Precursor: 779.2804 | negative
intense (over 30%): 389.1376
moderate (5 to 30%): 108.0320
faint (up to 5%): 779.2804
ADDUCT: [2M-H]-
FORMULA: C20H18N6O3
PRECURSOR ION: C40H35N12O6-
SMILES: Cc1cccc(Oc2cccc(NC(=O)CCc3nc(-c4nnc[nH]4)no3)c2)c1
NAME: N-[3-(3-methylphenoxy)phenyl]-3-[3-(4H-1,2,4-triazol-3-yl)-1,2,4-oxadiazol-5-yl]propanamide
INSTRUMENT: Bruker timsTOF Pro 2
COLLISION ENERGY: 20 eV
CCS: 264.1
